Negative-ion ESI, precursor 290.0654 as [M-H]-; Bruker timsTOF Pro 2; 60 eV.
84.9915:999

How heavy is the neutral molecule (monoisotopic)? 291.0718. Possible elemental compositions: C12H12F3NO4 (+2.9 ppm), C8H17ClF2N3O2P (+4.1 ppm), C15H17NOS2 (-8.5 ppm); 44 CHNOPSFCl formulas within 10 ppm. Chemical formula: C12H12F3NO4. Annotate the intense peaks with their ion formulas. 84.9915 CF3O-. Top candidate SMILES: CC(C(=O)O)N(C)C(=O)c1cccc(OC(F)(F)F)c1.
